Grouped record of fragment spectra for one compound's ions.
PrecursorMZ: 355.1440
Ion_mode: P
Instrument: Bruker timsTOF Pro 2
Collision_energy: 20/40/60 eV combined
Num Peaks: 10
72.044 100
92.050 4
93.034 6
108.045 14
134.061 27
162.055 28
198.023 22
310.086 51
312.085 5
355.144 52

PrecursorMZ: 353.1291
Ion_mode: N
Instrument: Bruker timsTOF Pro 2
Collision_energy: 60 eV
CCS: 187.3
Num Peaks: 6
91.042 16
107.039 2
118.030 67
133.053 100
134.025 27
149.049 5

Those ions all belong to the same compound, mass 354.1367 from 355.1440 as [M+H]+, 354.1364 from 353.1291 as [M-H]-.
FORMULA	C15H22N4O4S
FRAGMENTS	from the [M-H]- precursor, 118.030 C7H4NO-; 91.042 C6H5N-
NAME	4-(4-acetamidobenzenesulfonyl)-N,N-dimethylpiperazine-1-carboxamide
SMILES	CC(=O)Nc1ccc(S(=O)(=O)N2CCN(C(=O)N(C)C)CC2)cc1
